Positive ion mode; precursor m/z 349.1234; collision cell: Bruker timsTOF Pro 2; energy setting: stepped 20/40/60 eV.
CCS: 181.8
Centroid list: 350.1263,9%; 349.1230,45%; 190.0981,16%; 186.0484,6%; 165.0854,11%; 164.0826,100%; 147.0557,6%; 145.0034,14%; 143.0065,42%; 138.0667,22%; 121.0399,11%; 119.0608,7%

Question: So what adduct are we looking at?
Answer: [M+H]+
Question: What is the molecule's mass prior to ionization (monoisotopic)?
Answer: 348.1153
Question: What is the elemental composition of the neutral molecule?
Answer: C17H18ClFN4O
Question: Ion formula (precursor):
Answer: C17H19ClFN4O+
Question: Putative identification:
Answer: 2-{4-[(2-chloro-6-fluorophenyl)methyl]piperazin-1-yl}pyridine-4-carboxamide
Question: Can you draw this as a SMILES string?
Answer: NC(=O)c1ccnc(N2CCN(Cc3c(F)cccc3Cl)CC2)c1
